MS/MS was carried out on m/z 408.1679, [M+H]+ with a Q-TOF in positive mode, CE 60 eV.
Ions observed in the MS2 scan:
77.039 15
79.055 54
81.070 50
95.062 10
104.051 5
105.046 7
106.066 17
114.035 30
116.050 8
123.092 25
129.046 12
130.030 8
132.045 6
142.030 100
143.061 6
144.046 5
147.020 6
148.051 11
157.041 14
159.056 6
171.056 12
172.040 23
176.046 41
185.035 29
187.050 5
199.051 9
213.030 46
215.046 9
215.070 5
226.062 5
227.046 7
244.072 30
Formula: C21H21N5O4
Smiles: Cc1nc(C2(NC(=O)c3cc(-c4ccco4)nc4onc(C)c34)CCCCC2)no1
